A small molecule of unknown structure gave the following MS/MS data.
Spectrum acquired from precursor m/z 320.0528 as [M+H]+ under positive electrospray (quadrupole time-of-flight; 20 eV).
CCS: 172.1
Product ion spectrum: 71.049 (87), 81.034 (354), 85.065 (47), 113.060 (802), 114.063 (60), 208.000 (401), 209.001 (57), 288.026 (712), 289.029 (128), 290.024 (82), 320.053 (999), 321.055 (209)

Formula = C14H13N3O2S2
Smiles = COC(=O)C1CC(Sc2nnc3sc4ccccc4n23)C1
